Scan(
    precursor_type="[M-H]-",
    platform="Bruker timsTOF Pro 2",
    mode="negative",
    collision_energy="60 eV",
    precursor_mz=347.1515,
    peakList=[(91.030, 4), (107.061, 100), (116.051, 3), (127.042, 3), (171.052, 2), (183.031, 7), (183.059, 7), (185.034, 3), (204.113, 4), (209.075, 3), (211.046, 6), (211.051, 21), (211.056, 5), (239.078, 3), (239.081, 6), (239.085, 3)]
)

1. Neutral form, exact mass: 348.1586
2. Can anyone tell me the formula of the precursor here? C20H19N4O2-
3. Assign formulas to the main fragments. 239.081 C14H11N2O2-; 211.051 C12H7N2O2-; 204.113 C11H14N3O-; 107.061 C6H7N2-; 91.030 C5H3N2-
4. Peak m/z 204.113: C11H14N3O-
5. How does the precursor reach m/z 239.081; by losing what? C6H8N2
6. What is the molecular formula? C20H20N4O2
7. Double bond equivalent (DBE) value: 13
8. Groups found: amide, benzene ring, pyridine, indole, pyrrolidine
9. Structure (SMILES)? Cc1cccc(NC(=O)C2CCCN2C(=O)c2cccc3[nH]ccc23)n1
